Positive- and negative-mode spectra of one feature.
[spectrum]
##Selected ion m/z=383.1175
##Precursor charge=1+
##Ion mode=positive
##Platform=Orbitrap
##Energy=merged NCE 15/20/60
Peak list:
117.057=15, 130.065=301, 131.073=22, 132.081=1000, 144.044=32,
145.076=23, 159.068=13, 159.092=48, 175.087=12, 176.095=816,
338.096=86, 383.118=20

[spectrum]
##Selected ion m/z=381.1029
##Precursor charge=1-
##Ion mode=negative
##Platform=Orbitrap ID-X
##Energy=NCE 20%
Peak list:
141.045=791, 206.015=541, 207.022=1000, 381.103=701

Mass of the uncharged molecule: 382.1102 from 383.1175 as [M+H]+, 382.1102 from 381.1029 as [M-H]-.
Which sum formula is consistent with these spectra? C19H18N4O3S
Fragment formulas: from the [M-H]- precursor, 207.022 C9H7N2O2S-, 206.015 C9H6N2O2S-
SMILES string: NC(=O)C1CCN(S(=O)(=O)c2cnn(-c3ccccc3)c2)c2ccccc21
